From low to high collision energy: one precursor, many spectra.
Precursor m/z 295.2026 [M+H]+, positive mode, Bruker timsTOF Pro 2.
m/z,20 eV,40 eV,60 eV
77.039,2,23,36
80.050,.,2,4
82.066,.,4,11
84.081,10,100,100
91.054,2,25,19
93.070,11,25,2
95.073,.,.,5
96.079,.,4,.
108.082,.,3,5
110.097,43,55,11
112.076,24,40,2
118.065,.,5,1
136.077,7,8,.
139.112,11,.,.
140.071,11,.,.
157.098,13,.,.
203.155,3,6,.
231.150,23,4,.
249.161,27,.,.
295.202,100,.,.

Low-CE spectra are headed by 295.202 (C16H27N2O3+); high-CE spectra are headed by 84.081 (C5H10N+).
{"fragments": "249.161 C14H21N2O2+, 231.150 C14H19N2O+, 157.098 C7H13N2O2+, 140.071 C7H10NO2+, 139.112 C9H15O+, 112.076 C6H10NO+, 110.097 C7H12N+, 93.070 C7H9+", "formula": "C16H26N2O3", "smiles": "C12(CCC1)C(NC(=O)C1(C)CCCNC1=O)CC2OCC", "name": "N-{3-ethoxyspiro[3.3]heptan-1-yl}-3-methyl-2-oxopiperidine-3-carboxamide"}
